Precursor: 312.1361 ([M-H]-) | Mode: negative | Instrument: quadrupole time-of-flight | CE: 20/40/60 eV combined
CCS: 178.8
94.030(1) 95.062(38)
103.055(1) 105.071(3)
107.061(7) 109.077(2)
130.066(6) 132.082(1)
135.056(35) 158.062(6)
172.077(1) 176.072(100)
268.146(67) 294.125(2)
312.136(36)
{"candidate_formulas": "C17H19N3O3 (+2.3 ppm), C9H23N5O5S (+4.4 ppm), C11H20N7O2P (+5.6 ppm); 35 CHNOPSFCl formulas within 10 ppm", "formula": "C17H19N3O3", "groups": "carboxylic acid, amide, benzene ring, pyrazole", "smiles": "Cc1cc(C)n(CC(=O)N2Cc3ccccc3CC2C(=O)O)n1"}
